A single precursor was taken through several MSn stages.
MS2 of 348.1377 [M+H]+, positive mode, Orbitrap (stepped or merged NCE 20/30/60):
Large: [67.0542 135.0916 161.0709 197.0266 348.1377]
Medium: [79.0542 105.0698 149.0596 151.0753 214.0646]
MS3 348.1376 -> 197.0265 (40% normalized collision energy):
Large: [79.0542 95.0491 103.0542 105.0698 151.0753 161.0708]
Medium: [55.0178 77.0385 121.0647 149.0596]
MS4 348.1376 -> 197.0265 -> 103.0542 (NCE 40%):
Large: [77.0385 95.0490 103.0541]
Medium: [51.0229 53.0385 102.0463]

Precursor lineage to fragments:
C17H22N3O3S+ -(C8H13N3)-> C9H9O3S+ -(CH2O3S)-> C8H7+
FORMULA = C17H21N3O3S
SMILES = CC1Cc2cc(S(=O)(=O)NC3CC(Cn4cccn4)C3)ccc2O1
